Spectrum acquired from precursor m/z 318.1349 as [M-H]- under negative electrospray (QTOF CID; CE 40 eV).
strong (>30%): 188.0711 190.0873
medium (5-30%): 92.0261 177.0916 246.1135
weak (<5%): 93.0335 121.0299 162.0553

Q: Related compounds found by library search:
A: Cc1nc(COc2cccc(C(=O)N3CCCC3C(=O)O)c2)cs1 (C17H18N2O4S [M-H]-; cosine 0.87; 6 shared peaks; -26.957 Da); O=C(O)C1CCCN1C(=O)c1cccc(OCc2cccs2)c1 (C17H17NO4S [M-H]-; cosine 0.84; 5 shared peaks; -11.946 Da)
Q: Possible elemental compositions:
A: C8H23FN5O5P (+0.3 ppm), C17H21NO5 (+0.6 ppm), C12H22ClF4N3 (-5.2 ppm), C12H25Cl2F2N3 (+8.8 ppm); 36 CHNOPSFCl formulas within 10 ppm
Q: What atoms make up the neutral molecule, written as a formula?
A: C17H21NO5
Q: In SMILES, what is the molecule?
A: O=C(O)C1CCCN1C(=O)c1cccc(OCC2CCCO2)c1
